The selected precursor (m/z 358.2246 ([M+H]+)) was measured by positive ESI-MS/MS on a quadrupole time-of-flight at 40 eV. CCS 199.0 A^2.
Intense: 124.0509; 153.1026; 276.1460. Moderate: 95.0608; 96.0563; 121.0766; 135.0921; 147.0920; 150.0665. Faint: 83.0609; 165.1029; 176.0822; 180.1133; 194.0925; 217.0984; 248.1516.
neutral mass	357.2165
precursor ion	C19H28N5O2+
fragments	276.1460 C13H18N5O2+, 153.1026 C8H13N2O+, 124.0509 C5H6N3O+
formula	C19H27N5O2
rdbe	9
groups	alcohol, pyrrolidine, pyrazole
smiles	Cn1cc(C2CN(c3cncc(OC4CCCCC4)n3)CC2CO)cn1
